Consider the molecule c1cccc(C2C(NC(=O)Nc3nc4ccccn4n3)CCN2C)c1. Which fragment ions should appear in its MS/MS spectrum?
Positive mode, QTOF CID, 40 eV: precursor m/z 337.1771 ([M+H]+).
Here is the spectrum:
134.0975 3 C9H12N+
135.0677 6 C6H7N4+
160.1131 10 C11H14N+
161.0469 100 C7H5N4O+
177.1396 2 C11H17N2+
203.1192 2 C12H15N2O+
CCS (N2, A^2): 184.4
